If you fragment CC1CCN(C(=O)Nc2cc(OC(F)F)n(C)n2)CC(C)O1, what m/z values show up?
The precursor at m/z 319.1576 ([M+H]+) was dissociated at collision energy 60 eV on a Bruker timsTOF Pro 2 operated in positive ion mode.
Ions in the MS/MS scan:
88.0764 : 5.9
110.0246 : 5.5
112.0513 : 6.9
114.0669 : 2.2
140.0463 : 100.0
190.0431 : 3.7
Ion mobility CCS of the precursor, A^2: 174.0
